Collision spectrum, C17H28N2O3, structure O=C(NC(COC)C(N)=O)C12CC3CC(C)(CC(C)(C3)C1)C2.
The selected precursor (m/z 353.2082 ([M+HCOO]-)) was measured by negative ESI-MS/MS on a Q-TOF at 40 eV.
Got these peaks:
275.175[100] <C16H23N2O2->
206.153[35] <C13H20NO->
275.184[29]
308.213[14] <C17H28N2O3->
275.086[8]
CCS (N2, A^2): 183.5
